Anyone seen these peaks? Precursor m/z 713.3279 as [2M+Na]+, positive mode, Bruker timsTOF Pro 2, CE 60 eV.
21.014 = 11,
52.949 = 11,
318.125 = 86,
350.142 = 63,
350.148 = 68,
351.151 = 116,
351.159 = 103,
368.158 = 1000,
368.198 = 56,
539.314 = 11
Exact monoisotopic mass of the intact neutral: 345.1689. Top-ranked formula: C18H23N3O4. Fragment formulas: 368.158 C18H23N3NaO4+, 350.148 C18H21N3NaO3+.
